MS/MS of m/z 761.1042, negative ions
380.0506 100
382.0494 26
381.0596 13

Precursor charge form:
[2M-H]-
Formula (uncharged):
C17H20BrNO4
Precursor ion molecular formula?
C34H39Br2N2O8-
Instrument:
Bruker timsTOF Pro 2
CE:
20 eV
Collision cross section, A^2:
275.4
